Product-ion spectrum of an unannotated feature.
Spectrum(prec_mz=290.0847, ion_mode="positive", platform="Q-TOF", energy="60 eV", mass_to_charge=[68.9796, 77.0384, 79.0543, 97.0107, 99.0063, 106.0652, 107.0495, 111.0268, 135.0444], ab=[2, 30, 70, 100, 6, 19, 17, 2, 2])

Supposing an [M+H]+ ion, M works out to 290.0847 - 1.0073 = 289.0774 Da.
Formula: C15H15NO3S, +0.6 ppm, RDBE 9 (one of 39 candidates at 10 ppm).
Interpretation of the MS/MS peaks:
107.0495 C7H7O+, loss of C8H9NO2S
106.0652 C7H8N+, loss of C8H8O3S
97.0107 C5H5S+, loss of C10H11NO3
79.0543 C6H7+, loss of C9H9NO3S
77.0384 C6H5+, loss of C9H11NO3S; phenyl
Substructures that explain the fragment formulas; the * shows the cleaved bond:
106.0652 *NC(*)c1ccccc1
97.0107 *Cc1cccs1
79.0543 *c1ccccc1
77.0384 *c1ccccc1
Identity: (2S)-2-phenyl-2-[3-(thiophen-2-yl)propanamido]acetic acid, C15H15NO3S, structure O=C(CCc1cccs1)NC(C(=O)O)c1ccccc1.
